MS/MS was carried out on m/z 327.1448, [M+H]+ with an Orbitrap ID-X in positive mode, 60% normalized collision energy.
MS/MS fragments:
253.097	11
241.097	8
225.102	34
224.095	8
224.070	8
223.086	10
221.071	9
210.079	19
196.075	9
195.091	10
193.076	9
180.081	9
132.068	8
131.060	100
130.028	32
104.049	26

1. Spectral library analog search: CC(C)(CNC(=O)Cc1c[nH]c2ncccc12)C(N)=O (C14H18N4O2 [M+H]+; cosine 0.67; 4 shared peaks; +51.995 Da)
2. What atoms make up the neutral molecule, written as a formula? C17H18N4O3
3. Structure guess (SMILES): COc1cc(-c2nnn(-c3ccccc3)c2N)cc(OC)c1OC
